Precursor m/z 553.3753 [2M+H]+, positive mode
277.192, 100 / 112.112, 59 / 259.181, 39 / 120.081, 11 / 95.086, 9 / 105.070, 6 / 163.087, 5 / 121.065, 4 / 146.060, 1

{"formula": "C16H24N2O2", "groups": "alcohol, urea, benzene ring", "name": "3-[(1-ethylcyclobutyl)methyl]-1-{[3-(hydroxymethyl)phenyl]methyl}urea", "smiles": "CCC1(CNC(=O)NCc2cccc(CO)c2)CCC1", "instrument": "Bruker timsTOF Pro 2", "collision_energy": "20/40/60 eV combined", "ccs": "237.6"}
